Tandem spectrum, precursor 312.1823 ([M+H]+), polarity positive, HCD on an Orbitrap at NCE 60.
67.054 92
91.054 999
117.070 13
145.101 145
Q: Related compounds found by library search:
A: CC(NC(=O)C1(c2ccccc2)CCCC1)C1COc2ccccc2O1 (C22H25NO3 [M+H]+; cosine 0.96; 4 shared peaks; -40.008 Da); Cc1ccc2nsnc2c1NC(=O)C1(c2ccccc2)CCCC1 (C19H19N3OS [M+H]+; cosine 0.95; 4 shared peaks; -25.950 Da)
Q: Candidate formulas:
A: C17H21N5O (+1.3 ppm), C13H26FNO6 (+2.0 ppm), C17H29NS2 (+2.8 ppm), C9H25N7O3S (+3.4 ppm); 9 CHNOPSFCl formulas within 5 ppm
Q: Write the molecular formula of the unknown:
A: C17H21N5O
Q: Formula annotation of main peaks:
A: 145.101 C11H13+; 91.054 C7H7+; 67.054 C5H7+
Q: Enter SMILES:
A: O=C(N1CCC(c2nn[nH]n2)C1)C1(c2ccccc2)CCCC1
Q: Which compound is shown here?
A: 5-[1-(1-phenylcyclopentanecarbonyl)pyrrolidin-3-yl]-2H-1,2,3,4-tetrazole
